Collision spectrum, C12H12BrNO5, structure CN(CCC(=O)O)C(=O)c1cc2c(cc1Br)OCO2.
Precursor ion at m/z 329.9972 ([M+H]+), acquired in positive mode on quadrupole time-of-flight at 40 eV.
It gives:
142.9497 8 C5H4Br+
198.9396 25 C7H4BrO2+
226.9345 100 C8H4BrO3+
Ion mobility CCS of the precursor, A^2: 158.7
